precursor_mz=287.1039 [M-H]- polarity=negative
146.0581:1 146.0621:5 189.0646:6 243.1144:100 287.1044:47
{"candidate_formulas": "C15H16N2O4 (+0.6 ppm), C13H18F2N2OS (+1.3 ppm), C15H19ClF2O (+6.7 ppm), C9H21ClN2O6 (+8.2 ppm); 38 CHNOPSFCl formulas within 10 ppm", "formula": "C15H16N2O4", "fragments": "243.1144 C14H15N2O2-, 146.0621 C9H8NO-", "smiles": "c1cc(C(=O)N2CCC(C(=O)O)C2)cc2c1NC(=O)CC2", "name": "1-(2-oxo-1,2,3,4-tetrahydroquinoline-6-carbonyl)pyrrolidine-3-carboxylic acid", "instrument": "Bruker timsTOF Pro 2", "collision_energy": "20 eV", "ccs": "180.1"}
